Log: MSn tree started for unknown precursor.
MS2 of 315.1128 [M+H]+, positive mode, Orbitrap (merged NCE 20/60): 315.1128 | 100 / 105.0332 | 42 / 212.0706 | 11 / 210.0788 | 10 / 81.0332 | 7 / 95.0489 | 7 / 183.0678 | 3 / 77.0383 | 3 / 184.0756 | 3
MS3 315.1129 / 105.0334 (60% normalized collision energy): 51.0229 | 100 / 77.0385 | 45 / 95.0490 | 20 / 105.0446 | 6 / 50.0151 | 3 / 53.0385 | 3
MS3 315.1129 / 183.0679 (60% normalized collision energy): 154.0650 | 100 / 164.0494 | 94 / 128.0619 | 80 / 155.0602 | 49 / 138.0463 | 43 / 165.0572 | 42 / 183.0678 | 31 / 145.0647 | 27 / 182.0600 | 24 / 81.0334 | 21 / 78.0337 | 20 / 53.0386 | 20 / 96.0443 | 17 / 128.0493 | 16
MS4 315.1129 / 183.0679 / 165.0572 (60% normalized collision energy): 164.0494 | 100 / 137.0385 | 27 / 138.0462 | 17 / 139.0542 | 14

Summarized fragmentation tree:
C20H15N2O2+, minus C13H10N2O gives C7H5O+
{"formula": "C20H14N2O2", "smiles": "c12cc(NC(=O)c3ccccc3)ccc1nc(-c1ccccc1)o2"}
